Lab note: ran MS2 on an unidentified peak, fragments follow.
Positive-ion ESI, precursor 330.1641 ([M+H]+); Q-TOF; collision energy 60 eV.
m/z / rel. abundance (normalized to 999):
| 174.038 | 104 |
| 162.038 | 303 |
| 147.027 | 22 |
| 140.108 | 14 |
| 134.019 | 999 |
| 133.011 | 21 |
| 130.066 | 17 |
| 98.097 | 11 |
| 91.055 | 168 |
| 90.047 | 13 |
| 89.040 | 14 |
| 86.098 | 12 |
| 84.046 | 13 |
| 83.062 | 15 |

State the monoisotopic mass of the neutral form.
329.1562
Precursor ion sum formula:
C18H24N3OS+
Annotate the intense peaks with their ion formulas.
174.038 C10H8NS+; 162.038 C9H8NS+
Peak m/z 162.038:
C9H8NS+
Which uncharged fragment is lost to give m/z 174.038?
C8H16N2O
Which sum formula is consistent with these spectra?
C18H23N3OS
Total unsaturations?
9
functional_groups:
amide; secondary amine; benzene ring; thiazole
Structure, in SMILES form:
C(NCCC(=O)NC1CCCC1)c1nc(-c2ccccc2)cs1
